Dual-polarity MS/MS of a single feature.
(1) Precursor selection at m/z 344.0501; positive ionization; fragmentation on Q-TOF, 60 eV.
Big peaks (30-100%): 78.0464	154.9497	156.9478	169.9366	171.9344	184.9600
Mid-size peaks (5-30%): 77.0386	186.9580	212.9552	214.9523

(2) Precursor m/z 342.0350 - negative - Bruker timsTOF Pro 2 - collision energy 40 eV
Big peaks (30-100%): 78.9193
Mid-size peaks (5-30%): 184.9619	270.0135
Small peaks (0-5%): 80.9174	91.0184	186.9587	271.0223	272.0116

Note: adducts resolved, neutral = 343.0428 from 344.0501 as [M+H]+, 343.0423 from 342.0350 as [M-H]-.
- What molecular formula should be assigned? C14H18BrNO4
- Major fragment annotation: from the [M+H]+ precursor, 212.9552 C8H6BrO2+; 184.9600 C7H6BrO+; 169.9366 C6H3BrO+; 154.9497 C6H4Br+; 78.0464 C6H6+
- Identify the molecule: 3-[1-(4-bromo-3-methoxyphenyl)-N-(propan-2-yl)formamido]propanoic acid
- Output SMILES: COc1cc(C(=O)N(CCC(=O)O)C(C)C)ccc1Br
